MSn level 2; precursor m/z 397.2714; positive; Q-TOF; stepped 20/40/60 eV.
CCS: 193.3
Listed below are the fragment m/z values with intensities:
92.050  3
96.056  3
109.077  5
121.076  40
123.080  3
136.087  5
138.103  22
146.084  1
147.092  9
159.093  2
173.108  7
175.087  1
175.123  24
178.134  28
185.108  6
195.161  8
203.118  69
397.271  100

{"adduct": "[M+H]+", "precursor_ion": "C22H33N6O+", "formula": "C22H32N6O", "rdbe": "10", "groups": "amide, aniline nitrogen, pyridine, piperidine", "smiles": "CCC(NC(=O)C1CCN(c2ccc(C)cn2)CC1)c1nnc2n1CCCCC2"}
